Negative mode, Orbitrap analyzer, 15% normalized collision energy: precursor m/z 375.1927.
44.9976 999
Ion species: [M+HCOO]-
Possible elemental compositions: C19H26N2O3 (+0.5 ppm), C16H30ClF3O (+2.3 ppm), C13H27N6O2P (+3.6 ppm); 14 CHNOPSFCl formulas within 5 ppm
Give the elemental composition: C19H26N2O3
Structural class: Organoheterocyclic compounds > Benzoxazoles > Benzoxazolones
Groups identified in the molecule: amide; benzene ring
Translate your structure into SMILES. CC1CC(NC(=O)CCn2c(=O)oc3ccccc32)CC(C)(C)C1
